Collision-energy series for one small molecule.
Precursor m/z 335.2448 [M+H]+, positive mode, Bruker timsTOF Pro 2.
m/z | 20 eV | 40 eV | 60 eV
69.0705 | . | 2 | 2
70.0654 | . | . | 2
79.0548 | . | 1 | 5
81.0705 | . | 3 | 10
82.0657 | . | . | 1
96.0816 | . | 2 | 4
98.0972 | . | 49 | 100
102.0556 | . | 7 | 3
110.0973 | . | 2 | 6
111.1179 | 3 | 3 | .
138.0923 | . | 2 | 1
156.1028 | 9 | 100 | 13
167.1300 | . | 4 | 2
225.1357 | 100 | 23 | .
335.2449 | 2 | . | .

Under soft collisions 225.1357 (C10H17N4O2+) leads; under hard collisions 98.0972 (C6H12N+) leads.
1. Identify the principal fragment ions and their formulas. 225.1357 C10H17N4O2+, 156.1028 C8H14NO2+, 98.0972 C6H12N+, 81.0705 C6H9+
2. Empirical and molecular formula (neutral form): C18H30N4O2
3. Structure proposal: CCC1CCCCC1OCC(=O)N1CCCC(Cn2cncn2)C1
